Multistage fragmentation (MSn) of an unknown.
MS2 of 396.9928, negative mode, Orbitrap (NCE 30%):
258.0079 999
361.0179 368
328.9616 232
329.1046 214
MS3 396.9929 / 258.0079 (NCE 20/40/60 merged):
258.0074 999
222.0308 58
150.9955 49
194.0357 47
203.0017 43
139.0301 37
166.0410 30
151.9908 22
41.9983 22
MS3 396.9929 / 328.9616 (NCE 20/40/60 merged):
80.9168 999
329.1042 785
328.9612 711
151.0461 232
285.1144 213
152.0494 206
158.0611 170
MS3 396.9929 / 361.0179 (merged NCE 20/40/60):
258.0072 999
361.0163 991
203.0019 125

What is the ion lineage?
C15H11Cl2N4O3S-, minus ClH gives C15H10ClN4O3S-
Adduct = [M-H]-
Formula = C15H12Cl2N4O3S
Smiles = COCc1nnc(NC(=O)c2c(-c3c(Cl)cccc3Cl)noc2C)s1
